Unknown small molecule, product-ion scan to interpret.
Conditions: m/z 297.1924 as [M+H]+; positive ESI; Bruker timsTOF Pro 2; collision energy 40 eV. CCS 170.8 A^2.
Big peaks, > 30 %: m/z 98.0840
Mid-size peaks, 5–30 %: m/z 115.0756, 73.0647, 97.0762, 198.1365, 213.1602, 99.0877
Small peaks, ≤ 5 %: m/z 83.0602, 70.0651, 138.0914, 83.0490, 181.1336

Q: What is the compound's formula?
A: C14H24N4O3
Q: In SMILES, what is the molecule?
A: COC(=O)CC(C)CN1CCN(C)C(c2nc(C)no2)C1
